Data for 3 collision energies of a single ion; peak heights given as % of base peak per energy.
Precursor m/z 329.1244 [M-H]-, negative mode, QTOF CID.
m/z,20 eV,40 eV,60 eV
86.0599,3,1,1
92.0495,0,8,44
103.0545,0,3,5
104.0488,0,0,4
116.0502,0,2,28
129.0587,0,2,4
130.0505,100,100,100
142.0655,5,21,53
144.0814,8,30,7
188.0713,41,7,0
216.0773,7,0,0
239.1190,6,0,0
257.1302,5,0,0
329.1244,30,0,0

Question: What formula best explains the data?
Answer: C16H18N4O4
Question: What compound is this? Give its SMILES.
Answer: Cc1c(CC(=O)N2CCOCC2C(=O)O)nnn1-c1ccccc1
